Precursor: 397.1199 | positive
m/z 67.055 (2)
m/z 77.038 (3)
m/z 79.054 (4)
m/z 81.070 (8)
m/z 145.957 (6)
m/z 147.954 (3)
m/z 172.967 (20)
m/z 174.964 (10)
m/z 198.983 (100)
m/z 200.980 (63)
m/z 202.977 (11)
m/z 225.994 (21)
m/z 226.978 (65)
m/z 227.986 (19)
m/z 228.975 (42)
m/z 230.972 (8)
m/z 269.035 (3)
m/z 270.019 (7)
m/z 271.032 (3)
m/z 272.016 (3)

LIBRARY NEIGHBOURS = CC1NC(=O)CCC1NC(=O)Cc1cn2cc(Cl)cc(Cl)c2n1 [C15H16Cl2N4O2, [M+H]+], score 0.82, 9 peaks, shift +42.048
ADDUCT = [M+H]+
NEUTRAL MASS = 396.1120
CANDIDATE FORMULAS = C18H22Cl2N4O2 (+1.6 ppm), C14H15ClF2N10 (-2.9 ppm), C15H15F3N8S (+8.5 ppm); 188 CHNOPSFCl formulas within 10 ppm
FORMULA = C18H22Cl2N4O2
SMILES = O=C(Cc1cn2cc(Cl)cc(Cl)c2n1)N1CCNCCC12CCOCC2
NAME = 2-{6,8-dichloroimidazo[1,2-a]pyridin-2-yl}-1-{3-oxa-7,10-diazaspiro[5.6]dodecan-7-yl}ethan-1-one
INSTRUMENT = Bruker timsTOF Pro 2
COLLISION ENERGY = 60 eV
CCS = 184.2
